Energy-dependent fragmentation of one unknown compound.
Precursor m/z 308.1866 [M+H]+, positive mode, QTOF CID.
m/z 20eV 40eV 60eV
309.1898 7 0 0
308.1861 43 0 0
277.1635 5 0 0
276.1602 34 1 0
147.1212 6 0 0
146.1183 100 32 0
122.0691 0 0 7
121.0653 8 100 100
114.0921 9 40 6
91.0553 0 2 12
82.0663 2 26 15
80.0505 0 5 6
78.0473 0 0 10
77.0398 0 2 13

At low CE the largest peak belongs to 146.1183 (C7H16NO2+); by high CE, 121.0653 (C8H9O+) is largest.
Major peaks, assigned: 276.1602 C16H22NO3+, 146.1183 C7H16NO2+, 121.0653 C8H9O+, 114.0921 C6H12NO+, 91.0553 C7H7+, 82.0663 C5H8N+, 77.0398 C6H5+. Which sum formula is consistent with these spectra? C17H25NO4. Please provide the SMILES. COCC1CC(OC)CN1C(=O)CCc1ccc(OC)cc1. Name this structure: 1-[(2S,4R)-4-methoxy-2-(methoxymethyl)pyrrolidin-1-yl]-3-(4-methoxyphenyl)propan-1-one.
